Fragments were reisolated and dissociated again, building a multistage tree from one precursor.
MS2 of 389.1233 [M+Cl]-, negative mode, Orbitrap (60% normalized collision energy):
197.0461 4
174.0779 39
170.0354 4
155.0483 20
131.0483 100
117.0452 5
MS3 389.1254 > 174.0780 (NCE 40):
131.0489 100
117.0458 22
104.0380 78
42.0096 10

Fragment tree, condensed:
C16H18ClN8O2- -(C8H10ClN3O2)-> C8H8N5-
{"formula": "C16H18N8O2", "smiles": "Cn1nnnc1-c1cccc(NC(=O)c2cn(CC3(C)COC3)nn2)c1"}
